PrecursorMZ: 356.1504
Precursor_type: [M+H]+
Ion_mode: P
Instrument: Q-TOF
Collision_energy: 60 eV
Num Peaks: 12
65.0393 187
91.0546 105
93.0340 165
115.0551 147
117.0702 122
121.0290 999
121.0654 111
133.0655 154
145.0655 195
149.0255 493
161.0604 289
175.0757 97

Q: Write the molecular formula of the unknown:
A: C20H21NO5
Q: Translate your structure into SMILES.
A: COc1cc(CC2CN(C(=O)c3cccc(C(=O)O)c3)C2)cc(OC)c1
